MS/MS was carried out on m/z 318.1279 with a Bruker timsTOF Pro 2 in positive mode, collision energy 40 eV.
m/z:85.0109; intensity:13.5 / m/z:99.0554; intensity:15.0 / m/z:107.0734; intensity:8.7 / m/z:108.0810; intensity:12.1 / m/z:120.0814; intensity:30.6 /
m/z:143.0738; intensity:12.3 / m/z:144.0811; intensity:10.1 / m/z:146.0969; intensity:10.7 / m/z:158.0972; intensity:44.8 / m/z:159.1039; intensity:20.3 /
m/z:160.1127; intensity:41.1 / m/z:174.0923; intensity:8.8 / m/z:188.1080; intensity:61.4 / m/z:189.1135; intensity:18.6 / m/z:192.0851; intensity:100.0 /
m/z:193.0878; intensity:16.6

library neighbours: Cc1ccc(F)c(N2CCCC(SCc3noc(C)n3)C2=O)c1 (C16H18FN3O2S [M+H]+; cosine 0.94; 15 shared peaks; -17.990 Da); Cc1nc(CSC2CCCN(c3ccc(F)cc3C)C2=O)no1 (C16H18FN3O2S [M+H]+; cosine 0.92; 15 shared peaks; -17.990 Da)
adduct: [M+H]+
formula: C16H19N3O2S
fragments: 192.0851 C11H14NS+, 188.1080 C12H14NO+, 160.1127 C11H14N+, 158.0972 C11H12N+, 143.0738 C10H9N+, 120.0814 C8H10N+, 99.0554 C4H7N2O+, 85.0109 C4H5S+
smiles: Cc1ccc(N2CCCC(SCc3noc(C)n3)C2=O)cc1
